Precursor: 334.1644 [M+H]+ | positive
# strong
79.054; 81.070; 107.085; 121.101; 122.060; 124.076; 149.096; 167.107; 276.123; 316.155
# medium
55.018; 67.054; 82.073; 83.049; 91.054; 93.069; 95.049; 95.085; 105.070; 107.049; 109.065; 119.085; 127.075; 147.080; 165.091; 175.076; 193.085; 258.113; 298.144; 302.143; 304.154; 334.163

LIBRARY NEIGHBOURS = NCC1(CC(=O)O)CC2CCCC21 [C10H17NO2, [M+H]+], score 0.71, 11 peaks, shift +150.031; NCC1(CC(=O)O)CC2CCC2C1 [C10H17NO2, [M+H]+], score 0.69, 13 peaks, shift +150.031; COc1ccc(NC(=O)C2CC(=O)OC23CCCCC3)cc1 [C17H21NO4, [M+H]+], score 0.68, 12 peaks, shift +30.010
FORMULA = C18H23NO5
SMILES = COc1ccc(NC(=O)C2CC(=O)OC23CCOC(C)(C)C3)cc1
INSTRUMENT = Orbitrap ID-X
COLLISION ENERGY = stepped or merged NCE 20/30/60
